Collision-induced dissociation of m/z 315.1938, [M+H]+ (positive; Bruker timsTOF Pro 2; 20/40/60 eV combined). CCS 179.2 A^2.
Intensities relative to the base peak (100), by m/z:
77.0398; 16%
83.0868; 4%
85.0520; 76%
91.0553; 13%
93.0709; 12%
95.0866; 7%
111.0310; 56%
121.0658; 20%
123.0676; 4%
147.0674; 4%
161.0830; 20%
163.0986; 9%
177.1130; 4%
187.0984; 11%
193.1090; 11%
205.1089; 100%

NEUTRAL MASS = 314.1855
PRECURSOR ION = C16H23N6O+
FRAGMENTS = 205.1089 C10H13N4O+; 161.0830 C8H9N4+; 121.0658 C8H9O+; 111.0310 C3H3N4O+; 85.0520 C2H5N4+
FORMULA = C16H22N6O
RDBE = 9
GROUPS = amide, alkyne
SMILES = C1CCCC(n2cnc(NC(=O)CCC3(CCC#C)N=N3)n2)C1
